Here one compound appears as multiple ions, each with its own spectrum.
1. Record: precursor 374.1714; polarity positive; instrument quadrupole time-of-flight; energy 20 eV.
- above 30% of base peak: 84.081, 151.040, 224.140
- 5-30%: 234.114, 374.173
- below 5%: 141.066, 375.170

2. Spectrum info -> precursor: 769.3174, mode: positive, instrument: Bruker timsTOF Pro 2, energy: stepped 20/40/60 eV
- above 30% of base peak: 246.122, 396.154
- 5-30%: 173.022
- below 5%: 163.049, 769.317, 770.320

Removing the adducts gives 373.1641 from 374.1714 as [M+H]+, 373.1641 from 769.3174 as [2M+Na]+.
Formula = C19H23N3O5
Fragments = from the [2M+Na]+ precursor, 396.154 C19H23N3NaO5+; 246.122 C11H17N3NaO2+; 173.022 C8H6NaO3+; 163.049 C6H8N2NaO2+
Smiles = COc1ccc(C(=O)N2CCCCC2c2nnc(C3CCCO3)o2)c(O)c1
